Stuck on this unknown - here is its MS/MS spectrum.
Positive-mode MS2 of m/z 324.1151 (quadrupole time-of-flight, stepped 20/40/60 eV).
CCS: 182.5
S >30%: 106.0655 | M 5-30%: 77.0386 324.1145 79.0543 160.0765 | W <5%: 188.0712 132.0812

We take [M+H]+, so the intact neutral weighs 324.1151 - 1.0073 = 323.1078 Da.
Of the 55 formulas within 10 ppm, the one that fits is C18H14FN3O2 (+2.5 ppm, RDBE 13).
How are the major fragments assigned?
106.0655 C7H8N+, loss of C11H7FN2O2
79.0543 C6H7+, loss of C12H8FN3O2
77.0386 C6H5+, loss of C12H10FN3O2; phenyl
Rough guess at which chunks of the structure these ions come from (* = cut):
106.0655 *CN(*)c1ccccc1
79.0543 *c1ccccc1
77.0386 *c1ccccc1
Confirmed: N#Cc1ccc(F)c(NC(=O)C2CC(=O)N(c3ccccc3)C2)c1 (C18H14FN3O2).
